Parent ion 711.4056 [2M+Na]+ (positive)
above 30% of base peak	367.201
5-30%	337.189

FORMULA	C20H28N2O3
SMILES	O=C(Nc1ncccc1OCC1CCCCC1)C1CC12CCOCC2
INSTRUMENT	Bruker timsTOF Pro 2
COLLISION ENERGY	60 eV
CCS	287.4
